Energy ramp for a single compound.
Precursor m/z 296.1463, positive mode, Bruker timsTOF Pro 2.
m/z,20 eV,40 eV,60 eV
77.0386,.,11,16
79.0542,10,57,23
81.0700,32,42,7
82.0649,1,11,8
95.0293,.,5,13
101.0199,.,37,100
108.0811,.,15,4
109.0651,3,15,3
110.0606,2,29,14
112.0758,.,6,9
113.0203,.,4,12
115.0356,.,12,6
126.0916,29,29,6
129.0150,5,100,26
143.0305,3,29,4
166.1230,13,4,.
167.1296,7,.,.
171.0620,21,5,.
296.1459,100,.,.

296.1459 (C16H20F2NO2+) rules the low-energy spectrum, and 101.0199 (C5H3F2+) rules the high-energy one.
adduct: [M+H]+
formula: C16H19F2NO2
smiles: C#CCC(C)(C)C(=O)NC(C)COc1ccc(F)cc1F
